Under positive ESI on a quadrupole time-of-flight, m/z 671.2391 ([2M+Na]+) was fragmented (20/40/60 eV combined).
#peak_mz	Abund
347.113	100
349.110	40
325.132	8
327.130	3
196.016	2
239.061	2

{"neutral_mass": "324.1241", "formula": "C16H21ClN2O3", "smiles": "COCCN(CC1CC1)C(=O)c1cc(NC(C)=O)ccc1Cl", "name": "2-chloro-N-(cyclopropylmethyl)-5-acetamido-N-(2-methoxyethyl)benzamide"}
